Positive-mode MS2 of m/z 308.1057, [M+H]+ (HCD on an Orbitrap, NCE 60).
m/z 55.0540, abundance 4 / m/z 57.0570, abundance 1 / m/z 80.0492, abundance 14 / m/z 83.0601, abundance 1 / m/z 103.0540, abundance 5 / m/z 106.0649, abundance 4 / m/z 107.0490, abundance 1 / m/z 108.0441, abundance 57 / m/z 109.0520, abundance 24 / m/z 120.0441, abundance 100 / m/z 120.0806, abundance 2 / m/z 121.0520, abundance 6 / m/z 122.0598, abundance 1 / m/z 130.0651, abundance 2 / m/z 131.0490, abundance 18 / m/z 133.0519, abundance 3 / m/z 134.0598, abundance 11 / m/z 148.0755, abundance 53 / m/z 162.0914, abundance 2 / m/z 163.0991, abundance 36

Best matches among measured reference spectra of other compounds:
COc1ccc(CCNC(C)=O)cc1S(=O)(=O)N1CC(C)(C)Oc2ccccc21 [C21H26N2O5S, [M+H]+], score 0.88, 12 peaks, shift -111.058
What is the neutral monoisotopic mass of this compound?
307.0991
Chemical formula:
C14H17N3O3S
Which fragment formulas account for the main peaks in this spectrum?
163.0991 C10H13NO+, 148.0755 C9H10NO+, 134.0598 C8H8NO+, 131.0490 C9H7O+, 120.0441 C7H6NO+, 109.0520 C6H7NO+, 108.0441 C6H6NO+, 80.0492 C5H6N+
Inferred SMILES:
CCC1CN(S(=O)(=O)c2cn(C)cn2)c2ccccc2O1
